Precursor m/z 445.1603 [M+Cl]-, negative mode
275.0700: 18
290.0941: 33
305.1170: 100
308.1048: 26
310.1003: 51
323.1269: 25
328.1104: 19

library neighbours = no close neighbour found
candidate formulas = C22H28F2O5 (+1.0 ppm), C19H29F3O6 (-1.8 ppm), C12H26F4N6O5 (+2.0 ppm), C18H36ClN2O2PS (-3.6 ppm); 55 CHNOPSFCl formulas within 5 ppm
formula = C22H28F2O5
precursor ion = C22H28ClF2O5-
smiles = CC1CC2C3CC(F)C4=CC(=O)C=CC4(C)C3(F)C(O)CC2(C)C1(O)C(=O)CO
instrument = Orbitrap ID-X
collision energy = NCE 60%
